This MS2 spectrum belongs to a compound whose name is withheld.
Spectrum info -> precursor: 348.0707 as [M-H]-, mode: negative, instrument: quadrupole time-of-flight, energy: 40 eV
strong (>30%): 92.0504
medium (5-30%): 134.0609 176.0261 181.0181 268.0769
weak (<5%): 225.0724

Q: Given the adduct [M-H]-, what is the neutral mass? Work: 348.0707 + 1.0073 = 349.0780 Da.
Within 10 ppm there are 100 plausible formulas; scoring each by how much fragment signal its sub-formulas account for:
C17H16FNO4S -1.2 ppm, 100%
C15H10F3N5O2 -2.0 ppm, 100%
C12H11N7O6 +2.6 ppm, 100%
C12H11N7O6 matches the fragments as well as C17H16FNO4S; still, the formula is C17H16FNO4S (-1.2 ppm, RDBE 10).
Annotated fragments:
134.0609 C8H8NO-, loss of C9H7FO3S
92.0504 C6H6N-, loss of C11H9FO4S
Note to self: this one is O=C(CS(=O)Cc1cc(F)cc2c1OCOC2)Nc1ccccc1, C17H16FNO4S.
